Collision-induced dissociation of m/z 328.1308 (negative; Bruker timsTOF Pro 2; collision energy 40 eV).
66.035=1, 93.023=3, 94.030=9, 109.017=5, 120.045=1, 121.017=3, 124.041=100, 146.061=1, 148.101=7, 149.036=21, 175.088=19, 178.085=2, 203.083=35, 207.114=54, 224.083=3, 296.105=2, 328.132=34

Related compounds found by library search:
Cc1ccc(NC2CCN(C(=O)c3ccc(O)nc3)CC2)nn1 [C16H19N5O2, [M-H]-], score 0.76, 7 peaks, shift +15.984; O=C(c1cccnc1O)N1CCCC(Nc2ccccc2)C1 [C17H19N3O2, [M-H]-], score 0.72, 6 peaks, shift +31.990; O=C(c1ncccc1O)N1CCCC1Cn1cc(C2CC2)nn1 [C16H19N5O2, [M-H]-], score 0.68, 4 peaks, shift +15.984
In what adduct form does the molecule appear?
[M-H]-
Uncharged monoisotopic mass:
329.1376
What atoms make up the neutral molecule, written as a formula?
C17H19N3O4
Main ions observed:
207.114 C11H15N2O2-; 203.083 C11H11N2O2-; 175.088 C10H11N2O-; 149.036 C7H5N2O2-; 124.041 C6H6NO2-
Product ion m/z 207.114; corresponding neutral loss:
C6H3NO2
SMILES:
COC(=O)c1cccn1C1CCN(C(=O)c2ccc(O)nc2)CC1
